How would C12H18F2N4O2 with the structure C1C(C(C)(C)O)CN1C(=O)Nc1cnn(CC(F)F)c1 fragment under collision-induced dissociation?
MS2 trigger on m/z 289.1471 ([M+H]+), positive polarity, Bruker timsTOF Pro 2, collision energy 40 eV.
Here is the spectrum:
[174.048]=100 / [146.053]=12 / [154.042]=10 / [111.036]=8 / [92.031]=6 / [98.097]=4 / [127.031]=2 / [79.055]=2 / [81.070]=2 / [69.070]=2 / [99.036]=2
